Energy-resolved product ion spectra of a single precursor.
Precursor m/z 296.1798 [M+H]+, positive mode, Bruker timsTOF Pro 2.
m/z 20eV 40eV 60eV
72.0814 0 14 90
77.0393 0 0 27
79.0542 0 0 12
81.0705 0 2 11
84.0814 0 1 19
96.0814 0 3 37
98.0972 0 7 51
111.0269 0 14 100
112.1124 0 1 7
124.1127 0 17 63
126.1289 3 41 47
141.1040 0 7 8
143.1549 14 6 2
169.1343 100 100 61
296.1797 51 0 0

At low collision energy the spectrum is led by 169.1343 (C9H17N2O+); at high energy, 111.0269 (C6H7S+) takes over.
Question: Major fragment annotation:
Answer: 169.1343 C9H17N2O+; 143.1549 C8H19N2+; 126.1289 C8H16N+; 124.1127 C8H14N+; 111.0269 C6H7S+; 98.0972 C6H12N+; 96.0814 C6H10N+; 84.0814 C5H10N+
Question: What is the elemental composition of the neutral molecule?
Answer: C15H25N3OS
Question: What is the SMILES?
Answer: c1(CCNC(=O)NCC2CCCN(CC)C2)cccs1
Question: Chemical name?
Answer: 1-[(1-ethylpiperidin-3-yl)methyl]-3-[2-(thiophen-2-yl)ethyl]urea
